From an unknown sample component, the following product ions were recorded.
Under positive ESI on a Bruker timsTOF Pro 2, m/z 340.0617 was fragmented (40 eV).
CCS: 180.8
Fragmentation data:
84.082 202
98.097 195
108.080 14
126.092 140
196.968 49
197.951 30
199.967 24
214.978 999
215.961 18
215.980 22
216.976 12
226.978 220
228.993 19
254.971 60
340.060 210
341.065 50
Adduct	[M+H]+
Neutral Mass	339.0541
Precursor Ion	C15H16Cl2N3O2+
Fragments	226.978 C9H5Cl2N2O+, 214.978 C8H5Cl2N2O+, 84.082 C5H10N+
Formula	C15H15Cl2N3O2
Rdbe	9
Groups	amide; benzene ring; pyrimidine; aryl chloride
Smiles	O=C(Cn1cnc2c(Cl)cc(Cl)cc2c1=O)NC1CCCC1
Name	N-cyclopentyl-2-(6,8-dichloro-4-oxo-3,4-dihydroquinazolin-3-yl)acetamide
